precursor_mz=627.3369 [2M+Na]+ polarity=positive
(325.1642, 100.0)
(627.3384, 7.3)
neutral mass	302.1743
formula	C16H22N4O2
precursor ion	C32H44N8NaO4+
fragments	325.1642 C16H22N4NaO2+
instrument	Bruker timsTOF Pro 2
collision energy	20 eV
ccs	250.3
